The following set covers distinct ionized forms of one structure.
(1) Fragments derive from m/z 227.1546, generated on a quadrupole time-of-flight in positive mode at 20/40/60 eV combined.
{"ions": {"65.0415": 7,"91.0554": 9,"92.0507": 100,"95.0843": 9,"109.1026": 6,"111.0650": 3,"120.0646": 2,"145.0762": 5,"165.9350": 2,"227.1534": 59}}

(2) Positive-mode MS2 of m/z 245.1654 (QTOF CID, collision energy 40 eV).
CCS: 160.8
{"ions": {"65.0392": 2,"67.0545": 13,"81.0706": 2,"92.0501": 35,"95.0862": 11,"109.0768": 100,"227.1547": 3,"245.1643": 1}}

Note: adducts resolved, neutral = 244.1579 from 227.1546 as [M+H-H2O]+, 244.1581 from 245.1654 as [M+H]+.
Formula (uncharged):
C15H20N2O
Peak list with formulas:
from the [M+H]+ precursor, 227.1547 C15H19N2+; 109.0768 C6H9N2+; 95.0862 C7H11+; 92.0501 C6H6N+; 67.0545 C5H7+
Report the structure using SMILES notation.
Cc1cccnc1NC(=O)CC1CC2CCC1C2
